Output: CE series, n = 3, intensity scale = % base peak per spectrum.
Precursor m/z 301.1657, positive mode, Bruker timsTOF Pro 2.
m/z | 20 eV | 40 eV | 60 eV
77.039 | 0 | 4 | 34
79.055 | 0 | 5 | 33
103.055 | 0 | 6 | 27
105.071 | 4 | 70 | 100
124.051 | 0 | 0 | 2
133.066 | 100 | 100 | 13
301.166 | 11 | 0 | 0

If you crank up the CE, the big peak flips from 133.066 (C9H9O+) to 105.071 (C8H9+).
1. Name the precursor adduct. [M+H]+
2. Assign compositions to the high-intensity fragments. 133.066 C9H9O+, 105.071 C8H9+, 103.055 C8H7+, 77.039 C6H5+
3. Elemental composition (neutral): C16H20N4O2
4. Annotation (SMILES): Cc1cccc(C(=O)N2CCC(c3nc(=O)[nH][nH]3)CC2)c1C
